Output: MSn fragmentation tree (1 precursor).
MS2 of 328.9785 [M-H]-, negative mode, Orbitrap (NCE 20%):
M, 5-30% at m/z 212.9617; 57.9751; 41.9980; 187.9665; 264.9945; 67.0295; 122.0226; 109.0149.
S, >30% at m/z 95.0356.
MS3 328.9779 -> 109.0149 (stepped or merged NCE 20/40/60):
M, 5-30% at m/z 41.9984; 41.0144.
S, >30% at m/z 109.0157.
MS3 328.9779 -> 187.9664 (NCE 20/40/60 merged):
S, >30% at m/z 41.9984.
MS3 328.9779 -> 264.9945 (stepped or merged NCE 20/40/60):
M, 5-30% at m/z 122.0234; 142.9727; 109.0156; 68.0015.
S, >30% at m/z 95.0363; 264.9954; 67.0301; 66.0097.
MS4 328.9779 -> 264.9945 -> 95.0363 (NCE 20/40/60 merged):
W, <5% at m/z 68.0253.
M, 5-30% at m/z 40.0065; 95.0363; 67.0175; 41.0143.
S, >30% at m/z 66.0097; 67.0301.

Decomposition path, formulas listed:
C10H7Cl2N6OS- -(C3H3N5S)-> C7H4Cl2NO-
Question: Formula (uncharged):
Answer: C10H8Cl2N6OS
Question: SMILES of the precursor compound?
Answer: Cn1nnc(NC(=S)NC(=O)c2cc(Cl)ccc2Cl)n1
